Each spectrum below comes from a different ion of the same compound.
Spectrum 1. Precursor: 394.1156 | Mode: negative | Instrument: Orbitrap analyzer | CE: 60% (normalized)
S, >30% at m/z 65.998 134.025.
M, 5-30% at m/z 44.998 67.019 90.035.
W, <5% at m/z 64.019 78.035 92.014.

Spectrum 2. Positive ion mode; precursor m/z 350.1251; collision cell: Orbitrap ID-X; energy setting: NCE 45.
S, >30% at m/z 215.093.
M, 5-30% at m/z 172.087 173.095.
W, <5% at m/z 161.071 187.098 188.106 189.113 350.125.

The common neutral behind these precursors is 349.1174 from 394.1156 as [M+HCOO]-, 349.1178 from 350.1251 as [M+H]+.
Question: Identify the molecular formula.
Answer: C18H15N5O3
Question: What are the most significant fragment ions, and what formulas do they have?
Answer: from the [M+HCOO]- precursor, 134.025 C7H4NO2-, 90.035 C6H4N-, 67.019 C4H3O-, 65.998 C3NO-, 64.019 C4H2N-
Question: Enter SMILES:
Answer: C(=O)(NCc1cc(-c2ccncc2)nn1C)c1cc(-c2ccco2)on1
